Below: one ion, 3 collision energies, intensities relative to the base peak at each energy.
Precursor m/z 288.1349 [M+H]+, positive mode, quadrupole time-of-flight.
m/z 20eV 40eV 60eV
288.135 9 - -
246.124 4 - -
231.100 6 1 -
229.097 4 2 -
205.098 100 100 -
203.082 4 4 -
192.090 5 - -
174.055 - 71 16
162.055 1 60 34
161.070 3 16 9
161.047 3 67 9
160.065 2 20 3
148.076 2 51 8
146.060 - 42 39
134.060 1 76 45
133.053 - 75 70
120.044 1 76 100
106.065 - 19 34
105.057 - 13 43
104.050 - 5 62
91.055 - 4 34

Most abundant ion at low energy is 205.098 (C11H13N2O2+); at high energy it is 120.044 (C7H6NO+).
Fragments: 205.098 C11H13N2O2+; 174.055 C10H8NO2+; 162.055 C9H8NO2+; 161.070 C9H9N2O+; 161.047 C9H7NO2+; 160.065 C9H8N2O+; 148.076 C9H10NO+; 146.060 C9H8NO+
Formula: C15H17N3O3
Smiles: CNC(=O)C1CN(Cc2cc(C)on2)c2ccccc2O1
